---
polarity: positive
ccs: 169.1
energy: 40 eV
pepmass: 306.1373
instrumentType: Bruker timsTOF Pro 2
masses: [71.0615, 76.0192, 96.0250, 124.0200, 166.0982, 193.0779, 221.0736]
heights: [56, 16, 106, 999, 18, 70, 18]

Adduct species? [M+H]+. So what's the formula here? C14H16FN5O2. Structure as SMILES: C1CC(c2nc(N(C)C)no2)N(C(=O)c2ccncc2F)C1. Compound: 5-[1-(3-fluoropyridine-4-carbonyl)pyrrolidin-2-yl]-N,N-dimethyl-1,2,4-oxadiazol-3-amine.
